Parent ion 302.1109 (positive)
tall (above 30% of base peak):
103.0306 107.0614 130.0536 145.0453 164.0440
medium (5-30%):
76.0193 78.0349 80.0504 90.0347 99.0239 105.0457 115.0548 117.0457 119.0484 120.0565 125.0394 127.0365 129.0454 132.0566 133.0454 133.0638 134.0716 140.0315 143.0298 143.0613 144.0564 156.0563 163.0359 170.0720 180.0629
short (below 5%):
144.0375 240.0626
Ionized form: [M+H]+
What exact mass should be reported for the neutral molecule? 301.1027
What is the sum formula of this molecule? C16H13F2N3O
Assign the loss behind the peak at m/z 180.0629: C6H6N2O
Contained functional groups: alcohol, nitrile, benzene ring, pyridine, pyrrolidine, aryl fluoride
Putative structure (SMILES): N#Cc1cccnc1N1CC(O)CC1c1ccc(F)c(F)c1
Which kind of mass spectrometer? Bruker timsTOF Pro 2
Which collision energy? 60 eV
Collision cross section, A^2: 166.8
